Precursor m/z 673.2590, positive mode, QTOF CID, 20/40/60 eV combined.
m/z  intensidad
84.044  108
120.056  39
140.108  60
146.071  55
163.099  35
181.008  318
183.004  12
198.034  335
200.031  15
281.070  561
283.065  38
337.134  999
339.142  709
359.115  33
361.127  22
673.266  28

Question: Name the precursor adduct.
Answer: [2M+H]+
Question: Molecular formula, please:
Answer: C15H20N4O3S
Question: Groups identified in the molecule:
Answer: amide, lactam, thioether, pyrimidine
Question: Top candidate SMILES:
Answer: CC(C)(C)N1CC(NC(=O)c2cnc3n(c2=O)CCS3)CC1=O
